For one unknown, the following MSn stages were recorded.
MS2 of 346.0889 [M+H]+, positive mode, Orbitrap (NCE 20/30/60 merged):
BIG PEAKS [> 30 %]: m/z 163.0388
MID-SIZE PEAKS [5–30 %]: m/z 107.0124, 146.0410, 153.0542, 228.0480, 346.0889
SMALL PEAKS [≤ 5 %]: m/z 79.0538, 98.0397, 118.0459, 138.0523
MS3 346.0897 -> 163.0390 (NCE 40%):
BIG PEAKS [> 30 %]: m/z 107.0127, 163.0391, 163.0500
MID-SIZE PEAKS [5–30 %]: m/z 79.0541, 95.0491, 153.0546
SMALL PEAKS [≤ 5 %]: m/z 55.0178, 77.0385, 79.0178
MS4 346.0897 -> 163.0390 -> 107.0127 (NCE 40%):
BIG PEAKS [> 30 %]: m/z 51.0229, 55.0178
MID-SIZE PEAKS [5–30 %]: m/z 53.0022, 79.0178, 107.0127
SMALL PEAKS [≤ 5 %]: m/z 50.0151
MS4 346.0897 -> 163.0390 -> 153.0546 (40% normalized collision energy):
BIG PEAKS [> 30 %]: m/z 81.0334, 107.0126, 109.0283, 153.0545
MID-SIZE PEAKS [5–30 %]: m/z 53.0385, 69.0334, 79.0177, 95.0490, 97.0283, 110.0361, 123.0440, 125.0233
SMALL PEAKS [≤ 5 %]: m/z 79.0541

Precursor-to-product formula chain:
C15H15F3NO5+ -(C6H8F3NO2)-> C9H7O3+ -(C3H4O)-> C6H3O2+
Q: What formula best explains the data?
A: C15H14F3NO5
Q: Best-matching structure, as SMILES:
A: FC(F)(F)C1(C(=O)O)CCN(C(=O)c2ccc3c(c2)OCCO3)C1
